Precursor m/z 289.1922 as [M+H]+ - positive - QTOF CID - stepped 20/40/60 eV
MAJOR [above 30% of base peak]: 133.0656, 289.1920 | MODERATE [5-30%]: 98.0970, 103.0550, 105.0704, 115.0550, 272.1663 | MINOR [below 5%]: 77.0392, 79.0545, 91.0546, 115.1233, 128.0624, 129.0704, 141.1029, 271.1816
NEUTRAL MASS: 288.1838
PRECURSOR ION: C17H25N2O2+
FRAGMENTS: 272.1663 C17H22NO2+; 133.0656 C9H9O+; 105.0704 C8H9+
NEUTRAL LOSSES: H3N (ammonia) to 272.1663
DIAGNOSTIC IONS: 91.0546 = benzyl/tropylium, 77.0392 = phenyl
FORMULA: C17H24N2O2
RDBE: 7
GROUPS: amide; primary amine; benzene ring; piperidine
SMILES: NCC1CCCCN1C(=O)CC1OCCc2ccccc21
